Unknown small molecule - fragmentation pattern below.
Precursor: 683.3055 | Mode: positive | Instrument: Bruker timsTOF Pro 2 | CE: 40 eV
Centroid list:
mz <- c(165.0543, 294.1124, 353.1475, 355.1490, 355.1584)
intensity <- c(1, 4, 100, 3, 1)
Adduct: [2M+Na]+
Precursor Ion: C36H44N4NaO8+
Fragments: 353.1475 C18H22N2NaO4+; 294.1124 C18H16NO3+
Formula: C18H22N2O4
Rdbe: 9
Smiles: NC(=O)CC1(O)CCCN(Cc2ccc(Oc3ccccc3)o2)C1
